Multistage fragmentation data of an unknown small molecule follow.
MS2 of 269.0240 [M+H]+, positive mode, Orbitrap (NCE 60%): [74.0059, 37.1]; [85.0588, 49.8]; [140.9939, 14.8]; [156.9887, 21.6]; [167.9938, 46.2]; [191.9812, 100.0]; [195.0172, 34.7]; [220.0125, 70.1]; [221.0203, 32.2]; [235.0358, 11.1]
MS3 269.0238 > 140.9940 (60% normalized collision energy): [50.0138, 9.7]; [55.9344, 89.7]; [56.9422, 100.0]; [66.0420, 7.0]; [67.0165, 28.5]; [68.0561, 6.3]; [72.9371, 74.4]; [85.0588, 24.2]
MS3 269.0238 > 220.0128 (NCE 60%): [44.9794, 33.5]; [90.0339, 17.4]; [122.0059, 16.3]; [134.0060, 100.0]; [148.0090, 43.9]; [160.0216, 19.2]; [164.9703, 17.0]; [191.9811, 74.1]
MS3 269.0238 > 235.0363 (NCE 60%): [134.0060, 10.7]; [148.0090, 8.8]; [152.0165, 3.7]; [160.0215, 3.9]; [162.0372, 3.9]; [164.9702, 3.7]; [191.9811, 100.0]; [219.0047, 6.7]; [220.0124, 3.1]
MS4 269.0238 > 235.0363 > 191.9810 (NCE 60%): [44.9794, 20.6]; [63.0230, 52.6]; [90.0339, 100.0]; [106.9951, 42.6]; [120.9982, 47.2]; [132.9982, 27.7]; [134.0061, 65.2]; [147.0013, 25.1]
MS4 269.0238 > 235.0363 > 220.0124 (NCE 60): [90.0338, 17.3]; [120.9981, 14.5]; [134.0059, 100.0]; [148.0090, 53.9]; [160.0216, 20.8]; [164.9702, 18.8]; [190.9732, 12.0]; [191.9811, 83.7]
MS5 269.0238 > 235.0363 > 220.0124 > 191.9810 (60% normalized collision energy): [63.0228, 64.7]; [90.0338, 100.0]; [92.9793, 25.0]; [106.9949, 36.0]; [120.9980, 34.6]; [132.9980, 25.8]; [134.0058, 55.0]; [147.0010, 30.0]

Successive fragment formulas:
C11H13N2S3+ -(CH5S)-> C10H8N2S2+
C11H13N2S3+ -(H2S)-> C11H11N2S2+ -(C3H7)-> C8H4N2S2+
C11H13N2S3+ -(H2S)-> C11H11N2S2+ -(CH3)-> C10H8N2S2+ -(C2H4)-> C8H4N2S2+
Formula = C11H12N2S3
Smiles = CSc1nc2sc3c(c2c(=S)[nH]1)CCCC3
